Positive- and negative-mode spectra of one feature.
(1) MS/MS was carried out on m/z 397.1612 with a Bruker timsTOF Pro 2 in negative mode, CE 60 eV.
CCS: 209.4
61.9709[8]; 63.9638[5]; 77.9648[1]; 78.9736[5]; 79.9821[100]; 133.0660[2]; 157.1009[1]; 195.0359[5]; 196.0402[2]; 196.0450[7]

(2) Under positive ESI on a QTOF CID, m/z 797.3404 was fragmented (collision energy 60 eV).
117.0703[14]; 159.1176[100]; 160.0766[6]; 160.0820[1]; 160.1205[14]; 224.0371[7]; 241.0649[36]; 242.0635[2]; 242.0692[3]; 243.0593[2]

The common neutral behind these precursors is 398.1685 from 397.1612 as [M-H]-; 398.1666 from 797.3404 as [2M+H]+.
- What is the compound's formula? C22H26N2O3S
- Interpreted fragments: from the [2M+H]+ precursor, 224.0371 C10H10NO3S+, 160.0766 C10H10NO+, 159.1176 C12H15+, 117.0703 C9H9+
- Structure, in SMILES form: C1Cc2cc(C(=O)NC3CCc4ccc(C(C)C)cc43)cc(S(N)(=O)=O)c2C1
